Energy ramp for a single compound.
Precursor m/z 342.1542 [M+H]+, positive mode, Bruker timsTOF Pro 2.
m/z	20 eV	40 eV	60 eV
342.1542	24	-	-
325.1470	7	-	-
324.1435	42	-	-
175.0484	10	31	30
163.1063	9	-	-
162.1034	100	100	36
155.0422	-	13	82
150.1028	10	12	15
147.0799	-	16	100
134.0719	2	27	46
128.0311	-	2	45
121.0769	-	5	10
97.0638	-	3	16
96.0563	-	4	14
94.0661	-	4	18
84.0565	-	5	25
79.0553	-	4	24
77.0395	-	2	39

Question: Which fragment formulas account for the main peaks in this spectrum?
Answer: 324.1435 C15H17F3N5+, 175.0484 C7H6F3N2+, 150.1028 C8H12N3+, 128.0311 C6H4F2N+, 97.0638 C6H9O+, 84.0565 C3H6N3+
Question: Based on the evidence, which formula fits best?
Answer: C15H18F3N5O
Question: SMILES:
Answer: Cc1nnc(C2CC(O)C(CNc3cccc(C(F)(F)F)n3)C2)[nH]1
